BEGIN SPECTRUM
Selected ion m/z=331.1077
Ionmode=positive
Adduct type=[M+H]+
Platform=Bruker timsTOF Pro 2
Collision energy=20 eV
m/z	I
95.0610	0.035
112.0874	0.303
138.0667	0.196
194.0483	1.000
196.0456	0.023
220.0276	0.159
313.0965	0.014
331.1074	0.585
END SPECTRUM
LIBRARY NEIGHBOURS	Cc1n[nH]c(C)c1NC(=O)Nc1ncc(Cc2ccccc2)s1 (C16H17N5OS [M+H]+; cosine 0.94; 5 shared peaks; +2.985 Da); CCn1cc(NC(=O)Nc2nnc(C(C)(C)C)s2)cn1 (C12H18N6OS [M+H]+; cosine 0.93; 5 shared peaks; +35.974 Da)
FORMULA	C15H15ClN6O
RDBE	11
SMILES	c1(NC(=O)Nc2c(C)n[nH]c2C)ccn(-c2ccccc2Cl)n1
NAME	1-[1-(2-chlorophenyl)-1H-pyrazol-3-yl]-3-(3,5-dimethyl-1H-pyrazol-4-yl)urea
